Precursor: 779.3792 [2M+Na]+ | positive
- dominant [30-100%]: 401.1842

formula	C23H26N2O3
fragments	401.1842 C23H26N2NaO3+
instrument	Bruker timsTOF Pro 2
collision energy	stepped 20/40/60 eV
ccs	280.1
